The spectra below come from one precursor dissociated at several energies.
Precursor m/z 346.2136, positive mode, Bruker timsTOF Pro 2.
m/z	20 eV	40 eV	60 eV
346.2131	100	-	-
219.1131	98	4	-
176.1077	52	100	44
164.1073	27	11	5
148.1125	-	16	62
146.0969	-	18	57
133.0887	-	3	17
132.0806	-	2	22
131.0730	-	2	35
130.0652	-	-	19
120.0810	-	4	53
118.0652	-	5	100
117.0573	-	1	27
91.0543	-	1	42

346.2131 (C19H28N3O3+) rules the low-energy spectrum, and 118.0652 (C8H8N+) rules the high-energy one.
- What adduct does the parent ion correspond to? [M+H]+
- Major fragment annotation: 219.1131 C12H15N2O2+, 176.1077 C11H14NO+, 164.1073 C10H14NO+, 148.1125 C10H14N+, 146.0969 C10H12N+, 133.0887 C9H11N+, 132.0806 C9H10N+, 131.0730 C9H9N+
- Assigned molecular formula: C19H27N3O3
- Please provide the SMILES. C1CN(c2ccccc2CNC(=O)NC2CCOC2C2CC2)CCO1
- Assigned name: 3-(2-cyclopropyloxolan-3-yl)-1-{[2-(morpholin-4-yl)phenyl]methyl}urea
